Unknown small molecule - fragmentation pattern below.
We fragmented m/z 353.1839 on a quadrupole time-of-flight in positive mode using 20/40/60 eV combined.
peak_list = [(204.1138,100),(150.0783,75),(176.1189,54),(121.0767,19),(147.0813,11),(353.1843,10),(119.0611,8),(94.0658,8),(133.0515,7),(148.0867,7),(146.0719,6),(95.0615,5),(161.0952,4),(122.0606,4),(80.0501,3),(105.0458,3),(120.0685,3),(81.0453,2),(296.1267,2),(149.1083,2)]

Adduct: [M+H]+
Formula: C17H20N8O
Groups: lactam, pyrazole, pyrimidine
Smiles: Cn1nccc1C1C(Nc2ncnc3c2cnn3C)CC(=O)N1C1CC1
